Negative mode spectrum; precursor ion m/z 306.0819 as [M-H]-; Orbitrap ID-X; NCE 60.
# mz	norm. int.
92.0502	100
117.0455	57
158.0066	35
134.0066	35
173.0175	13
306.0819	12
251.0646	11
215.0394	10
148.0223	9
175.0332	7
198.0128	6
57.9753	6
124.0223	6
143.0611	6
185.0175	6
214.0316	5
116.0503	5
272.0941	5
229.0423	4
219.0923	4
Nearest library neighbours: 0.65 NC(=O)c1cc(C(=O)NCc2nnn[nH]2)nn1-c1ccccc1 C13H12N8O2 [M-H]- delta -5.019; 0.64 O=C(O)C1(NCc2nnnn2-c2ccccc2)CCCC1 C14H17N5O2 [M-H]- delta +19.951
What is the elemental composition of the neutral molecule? C16H13N5S
Predicted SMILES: Nc1[nH]nc(Nc2ccccc2)c1-c1nc2ccccc2s1
